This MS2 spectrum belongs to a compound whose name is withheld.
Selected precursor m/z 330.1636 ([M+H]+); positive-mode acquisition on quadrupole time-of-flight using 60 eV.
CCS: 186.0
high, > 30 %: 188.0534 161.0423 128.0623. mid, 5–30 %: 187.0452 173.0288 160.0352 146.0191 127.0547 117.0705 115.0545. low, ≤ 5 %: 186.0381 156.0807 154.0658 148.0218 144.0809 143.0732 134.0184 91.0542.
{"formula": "C18H23N3OS", "smiles": "C1(=O)NCCN(Cc2ccc(-c3scnc3C)cc2)C1C(C)C"}
